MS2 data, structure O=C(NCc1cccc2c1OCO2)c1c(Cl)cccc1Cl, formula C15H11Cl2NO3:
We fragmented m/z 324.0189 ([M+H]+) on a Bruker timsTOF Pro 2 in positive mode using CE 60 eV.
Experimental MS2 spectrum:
# Medium (5-30%)
79.055 [C6H7+]; 108.984 [C6H2Cl+]
# Large (above 30% of base peak)
77.039 [C6H5+]; 105.034 [C7H5O+]; 135.044 [C8H7O2+]; 144.961 [C6H3Cl2+]; 172.958 [C7H3Cl2O+]
